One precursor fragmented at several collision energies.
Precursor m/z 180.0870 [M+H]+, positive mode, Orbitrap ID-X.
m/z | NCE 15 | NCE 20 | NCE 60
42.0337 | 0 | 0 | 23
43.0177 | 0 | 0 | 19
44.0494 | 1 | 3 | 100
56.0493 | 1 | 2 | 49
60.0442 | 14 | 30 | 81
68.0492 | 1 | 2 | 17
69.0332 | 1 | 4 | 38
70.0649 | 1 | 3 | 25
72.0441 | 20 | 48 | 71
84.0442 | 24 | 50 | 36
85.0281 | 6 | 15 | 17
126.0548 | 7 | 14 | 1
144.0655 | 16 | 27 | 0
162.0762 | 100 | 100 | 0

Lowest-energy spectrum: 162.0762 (C6H12NO4+) on top. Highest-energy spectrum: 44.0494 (C2H6N+) on top.
{"formula": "C6H13NO5", "np_class": "Carbohydrates > Aminosugars and aminoglycosides > Aminosugars", "smiles": "NC(C=O)C(O)C(O)C(O)CO"}
